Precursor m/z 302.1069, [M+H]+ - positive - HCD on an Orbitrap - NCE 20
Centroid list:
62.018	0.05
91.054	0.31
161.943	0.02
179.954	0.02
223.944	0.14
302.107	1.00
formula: C14H15N5OS
groups: alcohol; thioether; benzene ring; imidazole; pyrimidine
smiles: Nc1ncn(Cc2ccccc2)c2nc(SCCO)nc1-2
